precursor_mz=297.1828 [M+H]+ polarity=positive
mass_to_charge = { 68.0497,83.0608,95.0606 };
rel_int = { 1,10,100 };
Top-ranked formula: C16H20N6
Index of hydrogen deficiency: 10
Give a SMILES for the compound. Cn1cncc1CNC1CCN(c2ccc(C#N)cn2)CC1
Instrument: Bruker timsTOF Pro 2
Which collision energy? 40 eV
CCS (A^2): 171.1
